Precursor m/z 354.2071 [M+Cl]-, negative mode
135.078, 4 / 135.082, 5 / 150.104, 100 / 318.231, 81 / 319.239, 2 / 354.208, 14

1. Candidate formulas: C17H29N5O (+1.5 ppm), C16H33NO5 (+5.7 ppm), C17H34FNOS (+10.0 ppm); 8 CHNOPSFCl formulas within 10 ppm
2. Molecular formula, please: C17H29N5O
3. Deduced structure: CC1CCN(CCNC(=O)Nc2cnc(C(C)(C)C)nc2)CC1
4. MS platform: Bruker timsTOF Pro 2
5. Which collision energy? stepped 20/40/60 eV
6. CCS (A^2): 198.8
